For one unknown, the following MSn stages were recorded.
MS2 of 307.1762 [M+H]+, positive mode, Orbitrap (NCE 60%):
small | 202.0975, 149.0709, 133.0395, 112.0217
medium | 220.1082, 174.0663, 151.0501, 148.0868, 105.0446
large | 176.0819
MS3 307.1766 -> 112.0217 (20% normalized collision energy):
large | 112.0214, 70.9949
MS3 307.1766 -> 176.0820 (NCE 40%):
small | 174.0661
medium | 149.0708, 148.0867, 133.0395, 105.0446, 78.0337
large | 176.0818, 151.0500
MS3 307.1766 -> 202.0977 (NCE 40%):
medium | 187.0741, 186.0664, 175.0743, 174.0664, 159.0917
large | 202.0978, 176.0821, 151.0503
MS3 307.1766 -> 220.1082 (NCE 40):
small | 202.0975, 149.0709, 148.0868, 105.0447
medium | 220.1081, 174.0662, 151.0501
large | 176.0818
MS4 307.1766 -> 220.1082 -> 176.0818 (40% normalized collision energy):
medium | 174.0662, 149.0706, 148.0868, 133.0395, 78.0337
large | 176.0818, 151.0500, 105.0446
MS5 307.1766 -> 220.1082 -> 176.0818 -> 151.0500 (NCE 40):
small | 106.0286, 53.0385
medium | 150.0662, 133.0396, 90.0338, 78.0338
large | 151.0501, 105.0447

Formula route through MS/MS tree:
C15H23N4O3+ -(C6H13NO2)-> C9H10N3O+
C15H23N4O3+ -(C4H11NO2)-> C11H12N3O+
C15H23N4O3+ -(C4H9NO)-> C11H14N3O2+ -(C2H4O)-> C9H10N3O+
FORMULA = C15H22N4O3
SMILES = Cc1nc(N2CCOCC2)ccc1NC(=O)N1CC(CO)C1
